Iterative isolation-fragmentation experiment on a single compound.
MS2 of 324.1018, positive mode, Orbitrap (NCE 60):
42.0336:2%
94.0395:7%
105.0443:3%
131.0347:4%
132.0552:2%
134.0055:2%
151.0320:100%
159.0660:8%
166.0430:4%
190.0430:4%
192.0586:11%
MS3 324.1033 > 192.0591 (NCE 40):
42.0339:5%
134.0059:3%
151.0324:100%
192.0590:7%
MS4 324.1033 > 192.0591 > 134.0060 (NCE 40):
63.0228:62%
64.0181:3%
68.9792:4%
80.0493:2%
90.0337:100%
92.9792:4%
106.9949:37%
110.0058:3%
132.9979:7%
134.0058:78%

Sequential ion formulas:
C15H14N7S+ -(C6H4N4)-> C9H10N3S+ -(C2H6N2)-> C7H4NS+
1. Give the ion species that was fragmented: [M+H]+
2. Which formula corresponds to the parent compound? C15H13N7S
3. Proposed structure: CN(c1ncnc2ccsc12)C1CN(c2nccnc2C#N)C1
